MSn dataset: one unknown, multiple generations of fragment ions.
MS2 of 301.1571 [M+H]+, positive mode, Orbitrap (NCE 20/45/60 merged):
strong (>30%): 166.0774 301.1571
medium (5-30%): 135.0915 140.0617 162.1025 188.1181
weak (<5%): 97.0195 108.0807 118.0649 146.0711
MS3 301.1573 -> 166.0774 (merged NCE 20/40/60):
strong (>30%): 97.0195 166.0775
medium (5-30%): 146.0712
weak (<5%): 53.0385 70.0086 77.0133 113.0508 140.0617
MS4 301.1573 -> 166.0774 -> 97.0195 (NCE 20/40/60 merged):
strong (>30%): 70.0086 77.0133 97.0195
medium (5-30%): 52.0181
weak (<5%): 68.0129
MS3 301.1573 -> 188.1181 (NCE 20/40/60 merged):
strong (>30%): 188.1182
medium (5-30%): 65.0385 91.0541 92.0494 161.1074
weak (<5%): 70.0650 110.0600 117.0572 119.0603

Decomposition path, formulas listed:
C15H18FN6+ -(C7H9N3)-> C8H9FN3+ -(C4H7N)-> C4H2FN2+
C15H18FN6+ -(C4H4FN3)-> C11H14N3+
Formula	C15H17FN6
Smiles	Fc1cncnc1N1CCN(c2cc(C3CC3)ncn2)CC1
Name	4-Cyclopropyl-6-[4-(5-fluoropyrimidin-4-yl)piperazin-1-yl]pyrimidine
